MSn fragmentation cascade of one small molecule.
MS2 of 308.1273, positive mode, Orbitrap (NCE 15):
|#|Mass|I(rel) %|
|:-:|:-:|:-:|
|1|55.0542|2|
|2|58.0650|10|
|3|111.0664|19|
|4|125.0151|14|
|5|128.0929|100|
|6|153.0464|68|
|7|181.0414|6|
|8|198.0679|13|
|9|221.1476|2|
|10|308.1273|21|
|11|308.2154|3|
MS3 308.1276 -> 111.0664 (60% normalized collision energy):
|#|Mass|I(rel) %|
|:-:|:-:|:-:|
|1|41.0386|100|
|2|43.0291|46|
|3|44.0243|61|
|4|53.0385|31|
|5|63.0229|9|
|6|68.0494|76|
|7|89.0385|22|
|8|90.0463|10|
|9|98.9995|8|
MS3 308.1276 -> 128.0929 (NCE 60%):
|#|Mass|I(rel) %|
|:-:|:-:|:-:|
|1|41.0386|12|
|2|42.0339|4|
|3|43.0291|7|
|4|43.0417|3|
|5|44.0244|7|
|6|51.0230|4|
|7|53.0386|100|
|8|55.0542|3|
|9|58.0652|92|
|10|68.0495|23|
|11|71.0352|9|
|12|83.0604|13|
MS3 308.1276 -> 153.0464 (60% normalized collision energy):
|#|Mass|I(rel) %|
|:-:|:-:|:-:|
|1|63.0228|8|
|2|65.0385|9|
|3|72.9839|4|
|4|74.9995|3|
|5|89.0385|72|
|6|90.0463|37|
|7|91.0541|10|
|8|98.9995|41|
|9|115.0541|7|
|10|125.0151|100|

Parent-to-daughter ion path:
C14H19ClN5O+ -(C10H12ClNO)-> C4H7N4+
C14H19ClN5O+ -(C10H9ClO)-> C4H10N5+
C14H19ClN5O+ -(C5H9N5O)-> C9H10Cl+
1. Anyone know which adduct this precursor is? [M+H]+
2. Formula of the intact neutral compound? C14H18ClN5O
3. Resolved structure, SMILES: CC(Cc1ccccc1Cl)C(=O)NC(C)(C)c1nn[nH]n1
